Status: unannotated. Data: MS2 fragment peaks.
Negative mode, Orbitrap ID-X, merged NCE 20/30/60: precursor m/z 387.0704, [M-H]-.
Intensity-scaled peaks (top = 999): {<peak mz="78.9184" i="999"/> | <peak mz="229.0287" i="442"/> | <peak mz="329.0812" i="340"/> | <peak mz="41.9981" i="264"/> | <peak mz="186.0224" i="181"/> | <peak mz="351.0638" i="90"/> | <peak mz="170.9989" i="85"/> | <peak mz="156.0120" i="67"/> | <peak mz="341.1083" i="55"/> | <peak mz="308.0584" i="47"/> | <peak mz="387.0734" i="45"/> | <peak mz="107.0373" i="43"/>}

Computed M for [M-H]-: 387.0704 + 1.0073 = 388.0777
Allowing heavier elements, C19H21BrN2O2 fits at -2.5 ppm (RDBE 10).
Fragment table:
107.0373 C6H5NO-, loss of C13H15BrNO
78.9184 Br-, loss of C19H20N2O2; bromide
41.9981 CNO-, loss of C18H20BrNO; cyanate
Identified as CC(C)(C(=O)NCc1cc2c([nH]c1=O)CCC2)c1ccccc1Br (molecular formula C19H21BrN2O2).
